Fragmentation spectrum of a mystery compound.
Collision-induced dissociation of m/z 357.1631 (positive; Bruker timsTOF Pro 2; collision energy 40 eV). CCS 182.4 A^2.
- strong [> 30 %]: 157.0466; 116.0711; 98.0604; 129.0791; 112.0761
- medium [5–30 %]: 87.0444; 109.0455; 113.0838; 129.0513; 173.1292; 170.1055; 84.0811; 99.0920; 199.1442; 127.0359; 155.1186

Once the [M+H]+ adduct is accounted for, M = 357.1631 - 1.0073 = 356.1558 Da.
Formula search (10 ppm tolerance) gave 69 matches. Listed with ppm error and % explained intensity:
C11H26FN6O2PS -0.4 ppm, 95%
C10H22F2N8O2S +1.1 ppm, 100%
C17H22F2N2O4 +3.0 ppm, 100%
C11H23F2N6O3P +5.9 ppm, 100%
Equal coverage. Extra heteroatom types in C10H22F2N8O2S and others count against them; C17H22F2N2O4 stands (+3.0 ppm, RDBE 7).
What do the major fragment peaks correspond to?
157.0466 C8H7F2O+, loss of C9H16N2O3
129.0791 C6H11NO2+, loss of C11H12F2NO2
116.0711 C5H10NO2+, loss of C12H13F2NO2
112.0761 C6H10NO+, loss of C11H13F2NO3
98.0604 C5H8NO+, loss of C12H15F2NO3
Substructure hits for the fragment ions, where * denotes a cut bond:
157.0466 *C(C)Oc1cccc(F)c1F
The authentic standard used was 4-{4-[2-(2,3-difluorophenoxy)propanoyl]piperazin-1-yl}butanoic acid, C17H22F2N2O4, SMILES CC(Oc1cccc(F)c1F)C(=O)N1CCN(CCCC(=O)O)CC1.
